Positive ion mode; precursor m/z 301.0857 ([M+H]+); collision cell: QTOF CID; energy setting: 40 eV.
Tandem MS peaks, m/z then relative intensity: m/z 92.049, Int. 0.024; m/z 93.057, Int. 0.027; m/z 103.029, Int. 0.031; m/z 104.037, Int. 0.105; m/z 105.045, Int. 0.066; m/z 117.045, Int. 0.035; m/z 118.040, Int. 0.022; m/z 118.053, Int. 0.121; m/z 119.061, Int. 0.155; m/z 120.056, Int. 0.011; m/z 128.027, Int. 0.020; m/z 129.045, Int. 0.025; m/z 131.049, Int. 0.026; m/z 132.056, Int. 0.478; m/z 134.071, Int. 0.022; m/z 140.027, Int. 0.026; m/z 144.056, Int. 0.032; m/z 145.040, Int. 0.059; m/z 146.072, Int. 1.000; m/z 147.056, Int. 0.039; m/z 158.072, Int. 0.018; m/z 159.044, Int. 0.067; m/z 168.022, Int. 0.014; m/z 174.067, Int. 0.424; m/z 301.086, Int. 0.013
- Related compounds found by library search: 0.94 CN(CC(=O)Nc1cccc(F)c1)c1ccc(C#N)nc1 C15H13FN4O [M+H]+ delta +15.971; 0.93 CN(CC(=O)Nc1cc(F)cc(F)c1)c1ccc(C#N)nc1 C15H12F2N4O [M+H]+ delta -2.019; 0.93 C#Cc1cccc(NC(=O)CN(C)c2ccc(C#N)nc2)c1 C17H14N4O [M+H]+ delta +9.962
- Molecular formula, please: C15H13ClN4O
- Fragment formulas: 174.067 C9H8N3O+; 146.072 C8H8N3+; 132.056 C7H6N3+; 119.061 C7H7N2+; 118.053 C7H6N2+
- Moieties: amide; nitrile; benzene ring; pyridine; aryl chloride
- Report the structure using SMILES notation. CN(CC(=O)Nc1cccc(Cl)c1)c1ccc(C#N)nc1
